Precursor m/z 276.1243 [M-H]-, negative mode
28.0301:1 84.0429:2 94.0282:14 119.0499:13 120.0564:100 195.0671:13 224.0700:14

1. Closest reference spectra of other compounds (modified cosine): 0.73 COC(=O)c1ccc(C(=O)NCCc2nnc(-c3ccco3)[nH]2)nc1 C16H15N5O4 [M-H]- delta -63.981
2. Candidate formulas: C15H19NO4 (+0.6 ppm), C13H21F2NOS (+1.4 ppm), C8H19N7O2S (-1.9 ppm), C9H20N5O3P (+4.3 ppm), C13H18F3NO2 (+9.4 ppm); 15 CHNOPSFCl formulas within 10 ppm
3. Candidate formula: C15H19NO4
4. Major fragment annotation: 224.0700 C14H10NO2-; 120.0564 C8H8O-; 119.0499 C8H7O-; 94.0282 C5H4NO-
5. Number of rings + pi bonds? 7
6. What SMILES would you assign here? COc1cc(CCNC(=O)C2CC2C(=O)O)ccc1C
7. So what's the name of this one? 2-{[2-(3-methoxy-4-methylphenyl)ethyl]carbamoyl}cyclopropane-1-carboxylic acid
8. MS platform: Bruker timsTOF Pro 2
9. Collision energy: 60 eV
10. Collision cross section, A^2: 175.6
